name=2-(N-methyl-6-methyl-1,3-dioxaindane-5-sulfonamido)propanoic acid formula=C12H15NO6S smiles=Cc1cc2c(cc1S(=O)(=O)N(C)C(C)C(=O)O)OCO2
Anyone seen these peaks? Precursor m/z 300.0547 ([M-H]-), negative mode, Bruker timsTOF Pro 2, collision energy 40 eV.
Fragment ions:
> 30 %: [199.008 [C8H7O4S-]; 135.046 [C8H7O2-]; 105.035 [C7H5O-]]
5–30 %: [228.035 [C9H10NO4S-]]
≤ 5 %: [200.039 [C8H10NO3S-]; 133.030 [C8H5O2-]; 107.050 [C7H7O-]; 93.997 [CH4NO2S-]]
Collision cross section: 165.8
